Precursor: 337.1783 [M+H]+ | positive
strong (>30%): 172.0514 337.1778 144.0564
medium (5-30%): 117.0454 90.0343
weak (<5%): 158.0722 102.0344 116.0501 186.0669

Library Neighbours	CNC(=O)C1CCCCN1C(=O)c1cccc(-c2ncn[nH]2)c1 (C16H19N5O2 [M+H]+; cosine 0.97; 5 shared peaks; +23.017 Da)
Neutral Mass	336.1699
Candidate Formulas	C15H29O6P (+2.5 ppm), C18H20N6O (+3.5 ppm), C20H26F2S (-3.9 ppm), C17H27F3OS (-7.3 ppm); 39 CHNOPSFCl formulas within 10 ppm
Formula	C18H20N6O
Precursor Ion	C18H21N6O+
Fragments	172.0514 C9H6N3O+; 144.0564 C8H6N3+; 117.0454 C7H5N2+; 90.0343 C6H4N+
Groups	amide, benzene ring, piperidine, pyrazole
Smiles	Cn1nccc1C1CCCN(C(=O)c2cccc(-c3ncn[nH]3)c2)C1
Name	3-(1-methyl-1H-pyrazol-5-yl)-1-[3-(1H-1,2,4-triazol-5-yl)benzoyl]piperidine
Instrument	Bruker timsTOF Pro 2
Collision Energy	stepped 20/40/60 eV
